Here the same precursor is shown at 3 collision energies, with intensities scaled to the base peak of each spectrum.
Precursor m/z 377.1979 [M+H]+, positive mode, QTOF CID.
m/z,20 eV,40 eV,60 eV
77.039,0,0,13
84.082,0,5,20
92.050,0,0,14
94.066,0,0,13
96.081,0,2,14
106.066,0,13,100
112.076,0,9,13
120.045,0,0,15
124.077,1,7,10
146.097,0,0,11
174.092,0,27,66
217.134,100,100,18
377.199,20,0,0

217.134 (C13H17N2O+) is most intense at low collision energy but is overtaken by 106.066 (C7H8N+) at high collision energy.
Q: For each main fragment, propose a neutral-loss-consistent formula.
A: 217.134 C13H17N2O+; 174.092 C11H12NO+; 146.097 C10H12N+; 120.045 C7H6NO+; 112.076 C6H10NO+; 106.066 C7H8N+; 96.081 C6H10N+; 94.066 C6H8N+
Q: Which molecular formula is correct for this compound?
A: C22H24N4O2
Q: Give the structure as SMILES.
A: O=C(Nc1ccccc1)C1CCCN(Cc2nc(-c3ccc(C)cc3)no2)C1
Q: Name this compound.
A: 1-{[3-(4-methylphenyl)-1,2,4-oxadiazol-5-yl]methyl}-N-phenylpiperidine-3-carboxamide
